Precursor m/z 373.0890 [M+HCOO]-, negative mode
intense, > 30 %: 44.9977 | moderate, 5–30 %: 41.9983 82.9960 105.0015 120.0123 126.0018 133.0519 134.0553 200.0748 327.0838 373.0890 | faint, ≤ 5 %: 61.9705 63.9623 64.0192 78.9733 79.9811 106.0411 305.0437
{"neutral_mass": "328.0915", "candidate_formulas": "C16H19Cl2FN2 (-0.4 ppm), C8H21N6O2PS2 (+0.9 ppm), C10H16F3N4O3P (-1.3 ppm), C14H20N2O3S2 (-2.2 ppm), C12H20ClF2N2O2P (-3.4 ppm); 35 CHNOPSFCl formulas within 5 ppm", "formula": "C14H20N2O3S2", "fragments": "327.0838 C14H19N2O3S2-; 200.0748 C9H14NO2S-; 126.0018 C5H4NOS-; 120.0123 C3H6NO2S-; 105.0015 C3H5O2S-; 82.9960 C4H3S-; 79.9811 H2NO2S-; 41.9983 CNO-", "smiles": "O=C(NCC1CCN(S(=O)(=O)C2CC2)CC1)c1ccsc1", "instrument": "Orbitrap ID-X, MSn scans merged into one pseudo-MS2", "collision_energy": "merged NCE 15/20/40/60"}
